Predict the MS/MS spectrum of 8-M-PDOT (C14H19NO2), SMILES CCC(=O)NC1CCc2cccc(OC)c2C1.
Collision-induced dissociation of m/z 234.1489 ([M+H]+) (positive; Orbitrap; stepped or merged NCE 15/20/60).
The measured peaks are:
         m/z            I
-------------------------
     161.096         1.00
      91.054         0.19
     146.073         0.16
     234.149         0.15
     121.065         0.10
     178.123         0.08
      74.060         0.05
     105.070         0.05
     107.049         0.05
     131.049         0.05
     119.049         0.04
     129.070         0.04
     128.062         0.02
     130.078         0.02
     131.086         0.02
